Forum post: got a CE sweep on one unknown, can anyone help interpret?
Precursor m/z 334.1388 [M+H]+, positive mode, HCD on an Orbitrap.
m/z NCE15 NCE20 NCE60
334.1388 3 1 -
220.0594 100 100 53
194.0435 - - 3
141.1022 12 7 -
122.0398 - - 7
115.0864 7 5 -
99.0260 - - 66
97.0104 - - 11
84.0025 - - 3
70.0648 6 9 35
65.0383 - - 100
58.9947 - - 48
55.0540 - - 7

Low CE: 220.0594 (C12H11FNS+) most intense. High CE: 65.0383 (C5H5+) most intense.
Neutral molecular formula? C17H20FN3OS. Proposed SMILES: Cc1nc(-c2ccc(F)cc2)sc1C(C)NC(=O)C1CCCN1.
